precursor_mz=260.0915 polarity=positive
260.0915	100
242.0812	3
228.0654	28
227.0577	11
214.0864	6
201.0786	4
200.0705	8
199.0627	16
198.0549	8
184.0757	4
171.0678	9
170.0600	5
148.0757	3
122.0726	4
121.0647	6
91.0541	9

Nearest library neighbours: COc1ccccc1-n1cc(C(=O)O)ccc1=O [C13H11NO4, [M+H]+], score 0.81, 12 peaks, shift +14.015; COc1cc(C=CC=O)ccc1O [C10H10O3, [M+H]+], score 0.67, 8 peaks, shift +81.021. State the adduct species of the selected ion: [M+H]+. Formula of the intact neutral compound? C14H13NO4. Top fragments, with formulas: 228.0654 C13H10NO3+; 227.0577 C13H9NO3+; 200.0705 C12H10NO2+; 199.0627 C12H9NO2+; 198.0549 C12H8NO2+; 171.0678 C11H9NO+; 121.0647 C8H9O+; 91.0541 C7H7+. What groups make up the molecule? carboxylic acid; methoxy; benzene ring; pyridine. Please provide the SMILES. COc1ccc(C)cc1-n1cc(C(=O)O)ccc1=O. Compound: 1-(2-methoxy-5-methylphenyl)-6-oxo-1,6-dihydropyridine-3-carboxylic acid. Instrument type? Orbitrap ID-X, MSn scans merged into one pseudo-MS2. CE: merged NCE 20/40/45/60.
